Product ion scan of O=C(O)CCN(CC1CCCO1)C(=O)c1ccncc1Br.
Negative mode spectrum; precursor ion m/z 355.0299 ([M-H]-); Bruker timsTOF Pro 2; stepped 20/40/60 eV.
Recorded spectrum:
78.9196/72 Br- | 155.9458/28 C5H3BrN- | 283.0089/100 C11H12BrN2O2- | 355.0297/29 C14H16BrN2O4-
